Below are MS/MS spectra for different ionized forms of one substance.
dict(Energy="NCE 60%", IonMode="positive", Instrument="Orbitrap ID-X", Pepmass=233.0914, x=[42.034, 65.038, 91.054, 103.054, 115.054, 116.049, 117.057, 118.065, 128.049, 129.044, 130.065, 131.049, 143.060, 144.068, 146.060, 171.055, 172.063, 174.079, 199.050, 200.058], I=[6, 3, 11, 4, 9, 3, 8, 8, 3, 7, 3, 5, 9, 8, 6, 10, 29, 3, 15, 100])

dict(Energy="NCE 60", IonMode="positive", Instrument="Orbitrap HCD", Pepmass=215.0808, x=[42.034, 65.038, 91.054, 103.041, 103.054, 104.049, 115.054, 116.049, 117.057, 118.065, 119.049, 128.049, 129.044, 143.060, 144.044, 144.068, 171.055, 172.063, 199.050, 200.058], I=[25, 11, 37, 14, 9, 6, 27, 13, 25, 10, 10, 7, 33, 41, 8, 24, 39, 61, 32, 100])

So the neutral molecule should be 232.0841 from 233.0914 as [M+H]+, 232.0841 from 215.0808 as [M+H-H2O]+.
FORMULA: C12H12N2O3
FRAGMENTS: from the [M+H]+ precursor, 200.058 C11H8N2O2+; 199.050 C11H7N2O2+; 172.063 C10H8N2O+; 171.055 C10H7N2O+; 91.054 C7H7+
SMILES: COc1ccccc1-c1nn(C)cc1C(=O)O
